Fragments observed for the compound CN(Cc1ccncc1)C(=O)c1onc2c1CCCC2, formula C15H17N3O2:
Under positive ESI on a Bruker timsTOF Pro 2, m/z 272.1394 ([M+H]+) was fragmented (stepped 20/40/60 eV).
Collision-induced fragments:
S (>30%): 272.1399 [C15H18N3O2+],93.0575 [C6H7N+] | M (5-30%): 80.0496 [C5H6N+],121.0765 [C7H9N2+],107.0608 [C6H7N2+],92.0497 [C6H6N+],244.1443 [C14H18N3O+] | W (<5%): 123.0919 [C7H11N2+],79.0417 [C5H5N+],229.1251,122.0604 [C7H8NO+],230.0925 [C12H12N3O2+],124.0763 [C7H10NO+]
